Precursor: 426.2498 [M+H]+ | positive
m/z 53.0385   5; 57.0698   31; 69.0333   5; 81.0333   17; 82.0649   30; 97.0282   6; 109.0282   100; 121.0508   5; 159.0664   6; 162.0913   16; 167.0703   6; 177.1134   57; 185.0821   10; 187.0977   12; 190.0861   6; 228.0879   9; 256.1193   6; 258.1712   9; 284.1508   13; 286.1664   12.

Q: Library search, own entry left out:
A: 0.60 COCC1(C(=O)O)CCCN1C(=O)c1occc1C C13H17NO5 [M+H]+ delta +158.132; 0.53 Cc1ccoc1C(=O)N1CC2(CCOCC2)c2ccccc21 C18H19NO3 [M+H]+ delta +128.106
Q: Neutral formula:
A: C23H31N5O3
Q: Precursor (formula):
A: C23H32N5O3+
Q: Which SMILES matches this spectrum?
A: CC(C)OCc1ccc(C(=O)N2CCC(c3nnc4ccc(C(C)(C)C)nn34)CC2)o1
Q: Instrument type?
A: Orbitrap ID-X
Q: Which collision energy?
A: NCE 60
